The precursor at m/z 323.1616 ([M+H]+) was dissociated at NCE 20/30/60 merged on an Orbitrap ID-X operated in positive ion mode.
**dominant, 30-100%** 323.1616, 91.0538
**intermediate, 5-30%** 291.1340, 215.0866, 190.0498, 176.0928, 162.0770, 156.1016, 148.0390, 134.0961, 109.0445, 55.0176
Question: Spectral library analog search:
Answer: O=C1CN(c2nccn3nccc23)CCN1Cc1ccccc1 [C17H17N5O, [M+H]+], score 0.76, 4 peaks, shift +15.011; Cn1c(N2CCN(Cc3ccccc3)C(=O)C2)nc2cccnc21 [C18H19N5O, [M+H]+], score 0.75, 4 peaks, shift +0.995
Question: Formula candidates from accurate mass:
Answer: C17H18N6O (+0.4 ppm), C11H23ClF4N4 (-1.3 ppm), C15H28FO2PS (+3.6 ppm); 20 CHNOPSFCl formulas within 5 ppm
Question: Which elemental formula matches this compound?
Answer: C17H18N6O
Question: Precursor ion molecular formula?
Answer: C17H19N6O+
Question: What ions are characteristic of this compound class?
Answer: 91.0538 = benzyl/tropylium
Question: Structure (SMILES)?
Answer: Cn1ncc2c(N3CCN(Cc4ccccc4)C(=O)C3)ncnc21
Question: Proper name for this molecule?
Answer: 1-benzyl-4-{1-methyl-1H-pyrazolo[3,4-d]pyrimidin-4-yl}piperazin-2-one
